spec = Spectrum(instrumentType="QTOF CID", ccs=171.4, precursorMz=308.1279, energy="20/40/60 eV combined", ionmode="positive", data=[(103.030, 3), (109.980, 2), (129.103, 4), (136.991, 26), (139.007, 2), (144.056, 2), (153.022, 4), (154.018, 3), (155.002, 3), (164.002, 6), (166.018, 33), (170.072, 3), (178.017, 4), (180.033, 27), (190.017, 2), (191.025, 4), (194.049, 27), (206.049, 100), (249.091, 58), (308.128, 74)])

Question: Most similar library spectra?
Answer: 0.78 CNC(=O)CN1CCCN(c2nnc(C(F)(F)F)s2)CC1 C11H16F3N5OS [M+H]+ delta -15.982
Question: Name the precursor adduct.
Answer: [M+H]+
Question: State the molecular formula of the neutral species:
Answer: C14H18ClN5O
Question: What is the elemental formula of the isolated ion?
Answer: C14H19ClN5O+
Question: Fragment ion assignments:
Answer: 249.091 C12H14ClN4+, 206.049 C10H9ClN3+, 166.018 C7H5ClN3+
Question: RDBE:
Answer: 8
Question: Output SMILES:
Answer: CNC(=O)CN1CCCN(c2ncc(C#N)cc2Cl)CC1
